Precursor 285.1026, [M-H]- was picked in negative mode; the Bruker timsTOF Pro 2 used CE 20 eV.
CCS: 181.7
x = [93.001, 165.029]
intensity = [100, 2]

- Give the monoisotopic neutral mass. 286.1100
- Possible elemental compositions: C11H18N4O3S (-0.3 ppm), C11H24ClO4P (-0.7 ppm), C10H20ClFN2O4 (+1.1 ppm), C9H12F2N8O (-1.2 ppm), C11H15FN4O4 (+7.5 ppm); 34 CHNOPSFCl formulas within 10 ppm
- Which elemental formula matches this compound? C11H18N4O3S
- Identify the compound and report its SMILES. CCS(=O)(=O)NCC(=O)N1CCCC1c1ccn[nH]1
